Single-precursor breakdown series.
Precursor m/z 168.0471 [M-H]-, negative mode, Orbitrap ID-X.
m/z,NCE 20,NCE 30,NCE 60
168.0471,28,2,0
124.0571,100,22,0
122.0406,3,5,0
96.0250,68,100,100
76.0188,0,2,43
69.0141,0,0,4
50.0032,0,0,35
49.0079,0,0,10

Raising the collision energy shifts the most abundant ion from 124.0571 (C7H7FN-) to 96.0250 (C5H3FN-).
1. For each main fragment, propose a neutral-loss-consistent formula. 124.0571 C7H7FN-; 96.0250 C5H3FN-; 76.0188 C5H2N-
2. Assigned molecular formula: C8H8FNO2
3. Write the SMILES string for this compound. c1ncc(CCC(=O)O)cc1F
